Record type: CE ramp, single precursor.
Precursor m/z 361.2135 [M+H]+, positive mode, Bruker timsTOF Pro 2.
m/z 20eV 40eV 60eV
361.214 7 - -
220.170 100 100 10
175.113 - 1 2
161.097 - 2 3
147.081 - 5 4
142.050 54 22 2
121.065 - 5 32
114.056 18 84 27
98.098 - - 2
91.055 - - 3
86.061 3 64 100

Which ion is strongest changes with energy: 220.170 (C14H22NO+) at the low end, 86.061 (C4H8NO+) at the high end.
Q: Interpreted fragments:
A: 220.170 C14H22NO+; 142.050 C6H8NO3+; 121.065 C8H9O+; 114.056 C5H8NO2+; 86.061 C4H8NO+
Q: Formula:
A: C20H28N2O4
Q: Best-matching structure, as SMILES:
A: COc1ccc(CCC2CCN(C(=O)CN3CCOCC3=O)CC2)cc1
